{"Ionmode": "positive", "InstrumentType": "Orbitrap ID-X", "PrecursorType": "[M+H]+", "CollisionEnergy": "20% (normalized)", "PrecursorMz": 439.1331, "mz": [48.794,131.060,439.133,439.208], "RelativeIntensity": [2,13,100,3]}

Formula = C24H18N6OS
Fragments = 131.060 C8H7N2+
Groups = methoxy; thioether; benzene ring; pyridine; imidazole; pyrimidine
Smiles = COc1ccc(-c2nc3ccccc3c3nnc(SCc4cn5ccccc5n4)n23)cc1
Name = 3-[({IMIDAZO[1,2-A]PYRIDIN-2-YL}METHYL)SULFANYL]-5-(4-METHOXYPHENYL)-[1,2,4]TRIAZOLO[4,3-C]QUINAZOLINE
